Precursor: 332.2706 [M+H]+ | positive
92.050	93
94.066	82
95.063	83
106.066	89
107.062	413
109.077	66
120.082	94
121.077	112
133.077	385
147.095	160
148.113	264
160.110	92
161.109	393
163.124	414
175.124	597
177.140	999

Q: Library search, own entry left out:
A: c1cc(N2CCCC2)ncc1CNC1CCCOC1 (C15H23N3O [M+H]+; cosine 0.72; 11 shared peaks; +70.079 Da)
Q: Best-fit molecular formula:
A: C20H33N3O
Q: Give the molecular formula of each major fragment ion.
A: 177.140 C11H17N2+, 175.124 C11H15N2+, 163.124 C10H15N2+, 161.109 C10H13N2+, 107.062 C6H7N2+
Q: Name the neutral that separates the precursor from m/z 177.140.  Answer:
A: C9H17NO
Q: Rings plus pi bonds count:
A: 6
Q: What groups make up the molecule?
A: alcohol, secondary amine, pyridine, piperidine
Q: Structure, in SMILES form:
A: CC(C)C1(O)CCC(NCc2ccc(N3CCCCC3)nc2)CC1
Q: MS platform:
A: Bruker timsTOF Pro 2
Q: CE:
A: 60 eV
Q: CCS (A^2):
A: 195.2
